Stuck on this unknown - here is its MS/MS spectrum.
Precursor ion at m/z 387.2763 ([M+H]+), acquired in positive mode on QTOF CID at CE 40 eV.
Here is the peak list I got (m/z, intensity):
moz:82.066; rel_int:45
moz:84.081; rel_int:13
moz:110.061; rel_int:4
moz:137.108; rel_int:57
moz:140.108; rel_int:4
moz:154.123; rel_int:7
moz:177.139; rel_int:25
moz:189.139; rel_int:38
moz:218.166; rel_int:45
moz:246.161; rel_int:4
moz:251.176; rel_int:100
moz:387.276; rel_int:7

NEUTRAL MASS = 386.2682
PRECURSOR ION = C22H35N4O2+
FRAGMENTS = 251.176 C14H23N2O2+, 218.166 C13H20N3+, 189.139 C12H17N2+, 177.139 C11H17N2+, 154.123 C9H16NO+, 137.108 C8H13N2+, 84.081 C5H10N+, 82.066 C5H8N+
FORMULA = C22H34N4O2
RDBE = 8
GROUPS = amide, tertiary amine, morpholine, pyrrolidine, imidazole
SMILES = Cn1c(C2CCCN2CC(=O)N2CCOC3CCCCC32)nc2c1CCCC2
